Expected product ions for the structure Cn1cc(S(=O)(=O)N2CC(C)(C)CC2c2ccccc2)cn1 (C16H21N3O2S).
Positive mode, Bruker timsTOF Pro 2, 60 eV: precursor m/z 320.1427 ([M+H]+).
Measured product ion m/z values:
Medium (5 to 30%): m/z 77.0398 [C6H5+] 79.9810 [H2NO2S+] 104.0506 [C7H6N+] 118.0662 [C8H8N+] 128.0628 [C10H8+] 142.0785 [C11H10+] 174.1293 [C12H16N+]
Large (over 30%): m/z 81.0459 [C4H5N2+] 82.0537 [C4H6N2+] 83.0615 [C4H7N2+] 91.0556 [C7H7+] 103.0551 [C8H7+] 115.0555 [C9H7+] 117.0710 [C9H9+] 129.0711 [C10H9+] 145.0075 [C4H5N2O2S+]
